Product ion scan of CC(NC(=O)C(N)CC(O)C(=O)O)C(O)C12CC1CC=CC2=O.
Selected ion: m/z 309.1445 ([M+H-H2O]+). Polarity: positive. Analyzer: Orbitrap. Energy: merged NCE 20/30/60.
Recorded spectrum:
major, > 30 %: m/z 147.0805 [C10H11O+] 164.1072 [C10H14NO+]
moderate, 5–30 %: m/z 91.0540 [C7H7+] 121.0648 [C8H9O+] 309.1451 [C15H21N2O5+] 44.0494 [C2H6N+] 291.1347 [C15H19N2O4+] 228.1024 [C14H14NO2+]
